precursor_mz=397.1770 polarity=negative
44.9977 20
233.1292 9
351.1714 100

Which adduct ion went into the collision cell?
[M+HCOO]-
Neutral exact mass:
352.1787
What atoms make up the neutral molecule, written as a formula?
C21H24N2O3
What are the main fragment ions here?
351.1714 C21H23N2O3-, 233.1292 C13H17N2O2-
Which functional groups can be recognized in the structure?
amide; phenol; benzene ring; pyrrolidine
Structure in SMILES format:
CC(NC(=O)C1CCCN1C(=O)Cc1ccccc1)c1cccc(O)c1
Instrument:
Orbitrap ID-X
Collision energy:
15% (normalized)
